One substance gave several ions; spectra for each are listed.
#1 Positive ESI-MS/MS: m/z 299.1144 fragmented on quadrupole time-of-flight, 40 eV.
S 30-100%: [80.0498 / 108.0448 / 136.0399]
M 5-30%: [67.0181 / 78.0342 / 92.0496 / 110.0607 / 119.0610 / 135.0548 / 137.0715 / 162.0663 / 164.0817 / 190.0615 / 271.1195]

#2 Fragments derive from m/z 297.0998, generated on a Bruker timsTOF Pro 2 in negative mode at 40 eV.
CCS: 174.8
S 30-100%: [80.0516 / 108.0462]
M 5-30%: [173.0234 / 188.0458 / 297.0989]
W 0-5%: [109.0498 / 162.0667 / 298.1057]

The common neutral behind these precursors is 298.1071 from 299.1144 as [M+H]+; 298.1071 from 297.0998 as [M-H]-.
FORMULA	C15H14N4O3
FRAGMENTS	from the [M+H]+ precursor, 164.0817 C8H10N3O+; 136.0399 C7H6NO2+; 119.0610 C7H7N2+; 108.0448 C6H6NO+; 80.0498 C5H6N+
SMILES	Cn1nc(-c2ccco2)cc1NC(=O)c1ccn(C)c(=O)c1
